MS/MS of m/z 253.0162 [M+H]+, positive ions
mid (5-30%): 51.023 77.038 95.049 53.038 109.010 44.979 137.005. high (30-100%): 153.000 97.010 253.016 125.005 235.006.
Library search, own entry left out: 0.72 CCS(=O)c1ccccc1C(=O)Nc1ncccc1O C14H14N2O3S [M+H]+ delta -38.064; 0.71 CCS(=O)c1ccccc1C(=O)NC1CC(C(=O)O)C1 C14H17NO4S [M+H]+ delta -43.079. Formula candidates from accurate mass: C11H8O5S (-1.3 ppm), C5H7F3O8 (-1.5 ppm), C6H11F3O3S2 (-4.9 ppm); 18 CHNOPSFCl formulas within 5 ppm. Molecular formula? C11H8O5S. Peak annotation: 235.006 C11H7O4S+; 125.005 C6H5OS+; 97.010 C5H5S+; 77.038 C6H5+; 51.023 C4H3+. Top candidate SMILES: O=C(O)c1ccoc1S(=O)(=O)c1ccccc1. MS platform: Orbitrap ID-X, MSn scans merged into one pseudo-MS2. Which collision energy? NCE 20/30/40/60 merged.
